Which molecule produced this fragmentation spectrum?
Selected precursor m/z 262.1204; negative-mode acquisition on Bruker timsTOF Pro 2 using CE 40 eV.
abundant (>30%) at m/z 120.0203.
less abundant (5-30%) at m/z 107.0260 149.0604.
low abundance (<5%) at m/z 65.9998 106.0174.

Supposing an [M-H]- ion, M works out to 262.1204 + 1.0073 = 263.1277 Da.
Formula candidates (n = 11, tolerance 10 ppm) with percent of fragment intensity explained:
C13H17N3O3 +2.6 ppm, 100%
C11H22NO4P -3.7 ppm, 88%
C12H22ClNO3 -4.4 ppm, 85%
The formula C13H17N3O3 best accounts for the observed fragments, at +2.6 ppm and RDBE 7.
Fragment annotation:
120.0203 C5H2N3O-, loss of C8H14O2
107.0260 C5H3N2O-, loss of C8H13NO2
106.0174 C5H2N2O-, loss of C8H14NO2
Solution: 5-[cyclopentyl(ethyl)carbamoyl]pyrazine-2-carboxylic acid (C13H17N3O3), SMILES CCN(C(=O)c1cnc(C(=O)O)cn1)C1CCCC1.
